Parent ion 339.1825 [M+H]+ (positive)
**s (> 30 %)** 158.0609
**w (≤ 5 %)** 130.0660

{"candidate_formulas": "C14H25F3N4S (+0.1 ppm), C19H22N4O2 (+2.8 ppm), C9H20F2N10O2 (+4.0 ppm), C16H26ClF3N2 (+4.6 ppm), C24H22N2 (-9.1 ppm); 37 CHNOPSFCl formulas within 10 ppm", "formula": "C19H22N4O2", "fragments": "158.0609 C10H8NO+; 130.0660 C9H8N+", "smiles": "c1c(C(=O)NC2(c3noc(C)n3)CCCCC2)c2ccccc2n1C", "instrument": "Bruker timsTOF Pro 2", "collision_energy": "40 eV"}
